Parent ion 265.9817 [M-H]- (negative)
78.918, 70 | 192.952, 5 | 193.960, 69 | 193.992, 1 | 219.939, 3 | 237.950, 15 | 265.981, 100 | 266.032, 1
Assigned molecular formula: C11H10BrNO2
What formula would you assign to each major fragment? 237.950 C9H5BrNO2-; 193.960 C8H5BrN-; 78.918 Br-
What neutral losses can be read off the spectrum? C2H4 (ethylene) to 237.950
Notable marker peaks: 78.918 = bromide
What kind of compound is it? Organoheterocyclic compounds > Indoles and derivatives
State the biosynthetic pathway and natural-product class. Alkaloids > Tryptophan alkaloids > Simple indole alkaloids
Connectivity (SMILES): CCOC(=O)c1c[nH]c2cc(Br)ccc12
Name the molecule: ethyl 6-bromo-1H-indole-3-carboxylate
Instrument: Orbitrap ID-X
Collision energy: NCE 20/45/60 merged
